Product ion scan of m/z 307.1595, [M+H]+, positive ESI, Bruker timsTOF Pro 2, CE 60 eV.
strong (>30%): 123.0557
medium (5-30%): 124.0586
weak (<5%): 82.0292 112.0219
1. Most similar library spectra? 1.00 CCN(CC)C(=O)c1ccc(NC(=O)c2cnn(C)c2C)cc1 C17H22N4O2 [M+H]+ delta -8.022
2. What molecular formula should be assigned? C15H22N4OS
3. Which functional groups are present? amide, pyrazole, thiazole
4. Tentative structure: Cc1csc(CNC(=O)c2c(C)nn(C(C)(C)C)c2C)n1
